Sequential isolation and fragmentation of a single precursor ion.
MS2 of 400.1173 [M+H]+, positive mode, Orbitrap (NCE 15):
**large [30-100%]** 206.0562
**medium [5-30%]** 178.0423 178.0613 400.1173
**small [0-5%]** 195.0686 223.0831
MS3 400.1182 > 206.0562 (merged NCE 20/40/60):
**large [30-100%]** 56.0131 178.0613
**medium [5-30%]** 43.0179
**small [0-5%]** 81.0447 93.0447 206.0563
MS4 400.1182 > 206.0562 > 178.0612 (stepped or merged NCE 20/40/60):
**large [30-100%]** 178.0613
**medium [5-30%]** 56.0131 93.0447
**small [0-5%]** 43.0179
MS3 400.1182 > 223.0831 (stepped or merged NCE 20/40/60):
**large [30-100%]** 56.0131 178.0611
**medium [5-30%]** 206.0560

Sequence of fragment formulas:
C19H19ClN5O3+ -(C10H11ClN2)-> C9H8N3O3+ -(CO)-> C8H8N3O2+
C19H19ClN5O3+ -(C10H8ClN)-> C9H11N4O3+
{"formula": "C19H18ClN5O3", "smiles": "Cc1nn(CC(=O)NCCc2c[nH]c3ccc(Cl)cc23)c(=O)c2noc(C)c12", "name": "N-[2-(5-CHLORO-1H-INDOL-3-YL)ETHYL]-2-{3,4-DIMETHYL-7-OXO-6H,7H-[1,2]OXAZOLO[3,4-D]PYRIDAZIN-6-YL}ACETAMIDE"}
